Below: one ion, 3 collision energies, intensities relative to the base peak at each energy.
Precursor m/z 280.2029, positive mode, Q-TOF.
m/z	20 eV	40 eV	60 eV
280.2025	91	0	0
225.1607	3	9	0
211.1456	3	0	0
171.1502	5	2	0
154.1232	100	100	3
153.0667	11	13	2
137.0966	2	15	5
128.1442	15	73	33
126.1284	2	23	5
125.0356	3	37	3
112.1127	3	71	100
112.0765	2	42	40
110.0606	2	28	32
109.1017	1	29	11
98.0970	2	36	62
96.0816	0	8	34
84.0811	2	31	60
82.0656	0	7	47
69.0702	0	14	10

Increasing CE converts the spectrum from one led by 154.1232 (C9H16NO+) to one led by 112.1127 (C7H14N+).
Which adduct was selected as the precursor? [M+H]+
Major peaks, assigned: 154.1232 C9H16NO+; 153.0667 C7H9N2O2+; 137.0966 C9H13O+; 128.1442 C8H18N+; 126.1284 C8H16N+; 125.0356 C5H5N2O2+; 112.1127 C7H14N+; 112.0765 C6H10NO+
Predicted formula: C15H25N3O2
Putative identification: N-[(3-ethyl-1,2-oxazol-5-yl)methyl]-4,4-dimethylazepane-1-carboxamide
Structure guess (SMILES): CCc1cc(CNC(=O)N2CCCC(C)(C)CC2)on1
